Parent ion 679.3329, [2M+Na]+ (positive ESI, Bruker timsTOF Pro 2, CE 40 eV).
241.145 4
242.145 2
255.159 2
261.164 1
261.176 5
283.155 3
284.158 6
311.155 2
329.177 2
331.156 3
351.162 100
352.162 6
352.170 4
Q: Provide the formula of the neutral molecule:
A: C15H22F2N4O2
Q: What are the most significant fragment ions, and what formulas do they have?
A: 241.145 C14H17N4+
Q: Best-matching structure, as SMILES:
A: O=C(COC(F)F)N1CCCC(c2nnc3n2CCCCC3)C1
